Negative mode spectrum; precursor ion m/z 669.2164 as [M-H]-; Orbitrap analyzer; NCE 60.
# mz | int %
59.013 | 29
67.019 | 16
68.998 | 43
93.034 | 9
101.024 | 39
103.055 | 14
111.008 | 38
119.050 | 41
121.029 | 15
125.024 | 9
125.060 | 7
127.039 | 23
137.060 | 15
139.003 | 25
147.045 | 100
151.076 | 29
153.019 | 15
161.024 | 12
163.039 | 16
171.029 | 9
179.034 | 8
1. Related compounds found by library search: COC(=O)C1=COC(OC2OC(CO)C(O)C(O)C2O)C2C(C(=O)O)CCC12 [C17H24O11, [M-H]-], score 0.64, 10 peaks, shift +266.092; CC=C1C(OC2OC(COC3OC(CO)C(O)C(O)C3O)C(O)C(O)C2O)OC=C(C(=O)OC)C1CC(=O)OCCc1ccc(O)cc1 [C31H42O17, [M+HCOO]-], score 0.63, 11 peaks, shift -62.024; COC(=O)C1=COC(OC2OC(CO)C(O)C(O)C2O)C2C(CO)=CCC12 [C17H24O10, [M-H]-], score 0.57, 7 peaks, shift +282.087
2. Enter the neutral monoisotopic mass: 670.2262
3. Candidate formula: C34H38O14
4. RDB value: 16
5. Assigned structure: COC(=O)C1=COC(OC2OC(CO)C(O)C(O)C2O)C(=CCOC(=O)C=Cc2ccccc2)C1CC(=O)OCCc1ccc(O)cc1
